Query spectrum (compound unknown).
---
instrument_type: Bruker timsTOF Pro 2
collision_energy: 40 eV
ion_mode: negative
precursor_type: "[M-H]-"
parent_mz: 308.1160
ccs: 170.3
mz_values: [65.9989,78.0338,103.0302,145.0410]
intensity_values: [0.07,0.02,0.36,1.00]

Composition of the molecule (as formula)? C16H15N5O2. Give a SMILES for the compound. O=C(c1cc(-c2cccnc2)on1)N1CCCC1c1ncc[nH]1.
